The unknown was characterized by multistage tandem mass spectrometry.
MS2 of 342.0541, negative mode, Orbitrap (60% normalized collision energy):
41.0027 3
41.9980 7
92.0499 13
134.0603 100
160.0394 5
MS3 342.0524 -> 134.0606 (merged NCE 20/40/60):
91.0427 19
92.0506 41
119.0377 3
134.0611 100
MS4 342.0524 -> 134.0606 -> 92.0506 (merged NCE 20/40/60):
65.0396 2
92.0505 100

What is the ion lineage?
C18H13ClNO4- -(C10H5ClO3)-> C8H8NO- -(C2H2O)-> C6H6N-
1. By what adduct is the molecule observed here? [M-H]-
2. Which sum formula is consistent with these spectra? C18H14ClNO4
3. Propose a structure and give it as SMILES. CC(=O)c1ccc(NC(=O)C2Cc3ccc(Cl)cc3C(=O)O2)cc1
